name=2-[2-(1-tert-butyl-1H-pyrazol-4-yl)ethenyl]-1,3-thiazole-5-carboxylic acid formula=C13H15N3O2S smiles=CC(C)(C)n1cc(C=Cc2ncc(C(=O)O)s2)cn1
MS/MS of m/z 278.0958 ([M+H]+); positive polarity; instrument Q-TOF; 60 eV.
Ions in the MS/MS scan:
HIGH [>30%]: 93.045; 103.029; 124.022
MID [5-30%]: 80.050; 86.006; 98.006; 104.050; 105.045; 110.006; 122.007; 123.014; 132.055; 137.017; 149.030; 151.034; 161.017
CCS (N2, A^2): 171.4
